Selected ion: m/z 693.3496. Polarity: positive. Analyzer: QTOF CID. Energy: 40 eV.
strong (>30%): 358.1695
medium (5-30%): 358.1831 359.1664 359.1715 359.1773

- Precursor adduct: [2M+Na]+
- Predicted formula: C18H23F2N3O
